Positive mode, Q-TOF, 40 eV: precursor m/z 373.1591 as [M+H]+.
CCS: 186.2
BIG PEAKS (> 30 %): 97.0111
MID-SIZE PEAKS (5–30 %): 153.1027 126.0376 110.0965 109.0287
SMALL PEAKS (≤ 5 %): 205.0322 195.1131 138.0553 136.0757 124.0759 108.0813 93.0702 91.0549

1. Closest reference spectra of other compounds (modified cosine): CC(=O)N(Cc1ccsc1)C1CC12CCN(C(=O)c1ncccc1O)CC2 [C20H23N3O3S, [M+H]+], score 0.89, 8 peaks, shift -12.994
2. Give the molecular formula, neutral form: C20H24N2O3S
3. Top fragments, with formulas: 126.0376 C6H8NS+; 110.0965 C7H12N+; 109.0287 C6H5O2+; 97.0111 C5H5S+
4. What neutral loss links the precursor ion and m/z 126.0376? C14H17NO3
5. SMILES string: c1(C(=O)N2CCC3(CC2)CC3N(Cc2ccsc2)C(C)=O)occc1C
